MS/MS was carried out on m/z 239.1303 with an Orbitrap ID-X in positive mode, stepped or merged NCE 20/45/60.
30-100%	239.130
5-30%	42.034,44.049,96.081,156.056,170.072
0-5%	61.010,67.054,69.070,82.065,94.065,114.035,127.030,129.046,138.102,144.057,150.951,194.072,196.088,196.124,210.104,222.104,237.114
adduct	[M+H]+
formula	C11H15FN4O
smiles	Fc1c(C)nc(N2CC3CNCC3C2)[nH]c1=O
